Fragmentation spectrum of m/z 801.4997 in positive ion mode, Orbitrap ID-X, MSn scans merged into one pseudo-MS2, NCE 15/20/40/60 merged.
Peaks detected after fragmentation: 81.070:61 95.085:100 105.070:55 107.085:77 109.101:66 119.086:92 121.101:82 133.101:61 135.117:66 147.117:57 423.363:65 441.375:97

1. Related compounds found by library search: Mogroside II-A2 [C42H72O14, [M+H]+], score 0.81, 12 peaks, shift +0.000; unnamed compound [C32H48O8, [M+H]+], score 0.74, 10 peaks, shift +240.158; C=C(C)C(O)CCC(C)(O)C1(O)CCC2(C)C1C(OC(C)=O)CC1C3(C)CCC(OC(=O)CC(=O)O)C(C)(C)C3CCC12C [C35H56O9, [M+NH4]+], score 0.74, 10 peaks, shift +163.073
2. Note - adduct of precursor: [M+H]+
3. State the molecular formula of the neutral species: C42H72O14
4. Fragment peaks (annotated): 441.375 C30H49O2+; 423.363 C30H47O+; 135.117 C10H15+; 121.101 C9H13+; 119.086 C9H11+; 109.101 C8H13+; 107.085 C8H11+; 95.085 C7H11+
5. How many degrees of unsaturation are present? 7
6. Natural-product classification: Terpenoids / Triterpenoids / Cucurbitane triterpenoids
7. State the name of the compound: Mogroside IIe
8. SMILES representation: CC(CCC(OC1OC(CO)C(O)C(O)C1O)C(C)(C)O)C1CCC2(C)C3CC=C4C(CCC(OC5OC(CO)C(O)C(O)C5O)C4(C)C)C3(C)C(O)CC12C
9. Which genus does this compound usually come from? Siraitia
